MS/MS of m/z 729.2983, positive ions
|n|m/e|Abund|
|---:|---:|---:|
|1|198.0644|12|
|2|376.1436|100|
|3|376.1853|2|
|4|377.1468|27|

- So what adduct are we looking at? [2M+Na]+
- Deduce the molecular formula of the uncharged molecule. C20H20FN3O2
- Which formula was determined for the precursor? C40H40F2N6NaO4+
- Please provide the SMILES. Cc1nc(C(=O)NC2(c3ccc(F)cc3)CCOCC2)c2ccccn12
- Instrument: Bruker timsTOF Pro 2
- CE: 60 eV
- CCS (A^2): 261.2
